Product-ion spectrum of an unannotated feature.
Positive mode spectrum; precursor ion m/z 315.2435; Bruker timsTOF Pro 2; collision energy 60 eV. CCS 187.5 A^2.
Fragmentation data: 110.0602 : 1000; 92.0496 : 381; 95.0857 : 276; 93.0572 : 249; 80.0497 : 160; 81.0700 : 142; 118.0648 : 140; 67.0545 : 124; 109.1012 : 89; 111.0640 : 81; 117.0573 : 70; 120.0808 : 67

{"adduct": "[M+H]+", "formula": "C20H30N2O", "groups": "secondary amine; pyridine", "smiles": "c1cncc(C2OCCC2NC2CCC3(CCCCC3)CC2)c1"}
